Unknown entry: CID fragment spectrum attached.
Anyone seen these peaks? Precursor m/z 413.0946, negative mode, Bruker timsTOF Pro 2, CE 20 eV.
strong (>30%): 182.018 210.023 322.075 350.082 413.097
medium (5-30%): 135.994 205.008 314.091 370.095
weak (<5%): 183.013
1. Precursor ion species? [M-H]-
2. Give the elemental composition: C19H16ClFN6O2
3. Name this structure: 6-[1-(4-chloro-2-fluorophenyl)-5-methyl-1H-1,2,3-triazole-4-amido]-2,3-dihydro-1H-indole-1-carboxamide
4. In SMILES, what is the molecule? Cc1c(C(=O)Nc2ccc3c(c2)N(C(N)=O)CC3)nnn1-c1ccc(Cl)cc1F
